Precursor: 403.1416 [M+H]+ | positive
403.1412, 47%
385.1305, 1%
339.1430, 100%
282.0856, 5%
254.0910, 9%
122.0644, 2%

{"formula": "C17H21F3N4O2S", "fragments": "339.1430 C16H18F3N4O+; 282.0856 C13H11F3N3O+; 254.0910 C12H11F3N3+", "groups": "amide; pyridine; pyrazole; trifluoromethyl", "smiles": "Cc1nn(-c2ccc(C(F)(F)F)cn2)c(C)c1CC(=O)NCC(C)S(C)=O", "instrument": "Bruker timsTOF Pro 2", "collision_energy": "20 eV", "ccs": "191.8"}
